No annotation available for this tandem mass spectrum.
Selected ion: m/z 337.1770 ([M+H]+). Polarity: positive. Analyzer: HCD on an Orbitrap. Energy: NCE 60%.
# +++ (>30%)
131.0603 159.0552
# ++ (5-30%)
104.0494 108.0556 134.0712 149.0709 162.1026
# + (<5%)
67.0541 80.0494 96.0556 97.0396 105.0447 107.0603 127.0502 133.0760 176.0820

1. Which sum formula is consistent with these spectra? C18H20N6O
2. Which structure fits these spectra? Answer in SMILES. Cc1cnc2cc(C(=O)NC3CCCN(c4ncccn4)C3)ccn12
